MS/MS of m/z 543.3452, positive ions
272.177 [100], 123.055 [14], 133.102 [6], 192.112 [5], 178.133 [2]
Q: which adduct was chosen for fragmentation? [2M+H]+. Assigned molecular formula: C16H21N3O. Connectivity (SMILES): CCc1ccc(CCNC(=O)c2cc(C)n(C)n2)cc1. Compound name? N-[2-(4-ethylphenyl)ethyl]-1,5-dimethyl-1H-pyrazole-3-carboxamide. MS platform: Bruker timsTOF Pro 2. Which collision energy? 20/40/60 eV combined. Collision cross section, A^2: 234.7.
